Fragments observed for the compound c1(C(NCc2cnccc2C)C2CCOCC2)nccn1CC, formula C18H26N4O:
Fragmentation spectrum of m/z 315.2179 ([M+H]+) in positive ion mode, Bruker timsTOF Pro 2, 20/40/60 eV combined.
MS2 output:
193.134:100[C11H17N2O+] 163.124:52[C10H15N2+] 97.076:27[C5H9N2+] 106.066:19[C7H8N+] 175.124:11[C11H15N2+] 135.092:10[C8H11N2+] 219.149:9[C13H19N2O+] 161.108:8[C10H13N2+] 109.077:7[C6H9N2+] 147.092:6[C9H11N2+] 82.053:6[C4H6N2+] 69.045:6[C3H5N2+] 133.076:6[C8H9N2+] 315.219:5[C18H27N4O+] 110.084:5[C6H10N2+] 81.045:5[C4H5N2+]
